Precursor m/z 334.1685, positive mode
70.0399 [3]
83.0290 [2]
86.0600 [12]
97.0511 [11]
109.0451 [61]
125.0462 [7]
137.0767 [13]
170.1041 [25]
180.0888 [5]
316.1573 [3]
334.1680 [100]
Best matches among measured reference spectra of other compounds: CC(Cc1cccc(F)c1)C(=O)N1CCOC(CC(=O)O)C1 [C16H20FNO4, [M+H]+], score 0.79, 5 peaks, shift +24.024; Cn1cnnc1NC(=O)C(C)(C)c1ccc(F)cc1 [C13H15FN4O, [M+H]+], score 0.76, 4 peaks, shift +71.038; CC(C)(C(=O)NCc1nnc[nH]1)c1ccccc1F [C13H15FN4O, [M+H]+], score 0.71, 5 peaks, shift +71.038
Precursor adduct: [M+H]+
Uncharged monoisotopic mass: 333.1601
What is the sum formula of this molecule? C16H20FN5O2
Exercise: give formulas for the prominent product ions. 170.1041 C6H12N5O+; 137.0767 C9H10F+; 109.0451 C7H6F+
What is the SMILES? CCC(C(=O)Nc1ncn(CC(=O)N(C)C)n1)c1ccc(F)cc1
Name: N-{1-[(dimethylcarbamoyl)methyl]-1H-1,2,4-triazol-3-yl}-2-(4-fluorophenyl)butanamide
Instrument: Bruker timsTOF Pro 2
CE: stepped 20/40/60 eV
Collision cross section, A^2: 185.3
